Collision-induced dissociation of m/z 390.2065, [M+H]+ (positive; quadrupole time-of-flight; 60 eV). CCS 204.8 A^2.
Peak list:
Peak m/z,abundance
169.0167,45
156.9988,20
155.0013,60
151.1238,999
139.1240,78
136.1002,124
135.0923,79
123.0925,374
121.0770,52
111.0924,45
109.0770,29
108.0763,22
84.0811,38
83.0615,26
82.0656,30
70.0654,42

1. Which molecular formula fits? C20H28ClN5O
2. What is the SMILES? CCc1nn(C)c(CC)c1CNc1ncc(C(=O)N2CCCCC2)cc1Cl
